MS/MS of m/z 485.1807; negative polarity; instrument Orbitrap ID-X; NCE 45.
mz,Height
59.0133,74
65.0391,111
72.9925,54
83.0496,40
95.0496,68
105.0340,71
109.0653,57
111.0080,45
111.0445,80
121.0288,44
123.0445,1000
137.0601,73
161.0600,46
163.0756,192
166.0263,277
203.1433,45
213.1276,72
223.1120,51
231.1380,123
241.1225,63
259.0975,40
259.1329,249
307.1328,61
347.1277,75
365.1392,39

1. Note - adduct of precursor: [M-H]-
2. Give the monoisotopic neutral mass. 486.1890
3. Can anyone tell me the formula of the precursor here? C26H29O9-
4. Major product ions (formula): 259.1329 C16H19O3-; 166.0263 C8H6O4-; 123.0445 C7H7O2-
5. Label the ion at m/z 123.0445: C7H7O2-
6. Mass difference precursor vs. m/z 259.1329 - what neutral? C10H10O6
7. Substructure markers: 59.0133 = acetate or sugar cross-ring ion
8. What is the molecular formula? C26H30O9
9. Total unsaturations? 12
10. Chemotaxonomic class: Lipids and lipid-like molecules > Steroids and steroid derivatives
11. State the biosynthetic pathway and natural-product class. Terpenoids > Triterpenoids > Limonoids
12. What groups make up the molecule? lactone; ketone; alcohol; furan; epoxide
13. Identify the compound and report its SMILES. CC1(C)OC2CC(=O)OCC23C1C(=O)C(O)C1(C)C3CCC2(C)C(c3ccoc3)OC(=O)C3OC321
14. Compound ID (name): Rutaevin
